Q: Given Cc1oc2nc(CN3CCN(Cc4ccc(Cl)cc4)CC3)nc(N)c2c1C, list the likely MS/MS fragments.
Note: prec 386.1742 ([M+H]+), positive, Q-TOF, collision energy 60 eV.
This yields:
# | mz | int
1 | 83.061 | 3
2 | 89.039 | 4
3 | 92.050 | 2
4 | 107.061 | 6
5 | 117.046 | 3
6 | 120.045 | 2
7 | 125.016 | 56
8 | 134.072 | 6
9 | 135.057 | 19
10 | 136.063 | 11
11 | 137.071 | 19
12 | 147.055 | 5
13 | 149.071 | 29
14 | 176.083 | 100
15 | 190.098 | 4
16 | 191.094 | 4
17 | 202.099 | 4
18 | 203.094 | 2
19 | 217.109 | 4
20 | 219.124 | 3
CCS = 202.6
